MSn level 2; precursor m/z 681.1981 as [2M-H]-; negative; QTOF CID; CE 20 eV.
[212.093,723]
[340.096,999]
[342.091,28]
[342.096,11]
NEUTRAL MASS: 341.1030
FORMULA: C16H20ClNO5
SMILES: c1cc(Cl)ccc1OCCC(=O)N(CC(=O)O)C1CCOCC1
NAME: 2-[3-(4-chlorophenoxy)-N-(oxan-4-yl)propanamido]acetic acid
